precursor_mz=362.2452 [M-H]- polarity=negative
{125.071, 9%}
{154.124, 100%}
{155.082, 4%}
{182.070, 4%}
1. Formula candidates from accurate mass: C20H33N3O3 (+0.8 ppm), C18H30FN7 (-6.0 ppm), C20H33F4N (-6.7 ppm); 17 CHNOPSFCl formulas within 10 ppm
2. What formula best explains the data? C20H33N3O3
3. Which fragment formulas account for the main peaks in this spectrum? 154.124 C9H16NO-, 125.071 C6H9N2O-
4. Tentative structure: CC1CCCC(CC(=O)NC(c2nc(C(C)C)no2)C2CCOCC2)C1
5. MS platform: Bruker timsTOF Pro 2
6. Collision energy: 40 eV
7. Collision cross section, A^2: 199.1
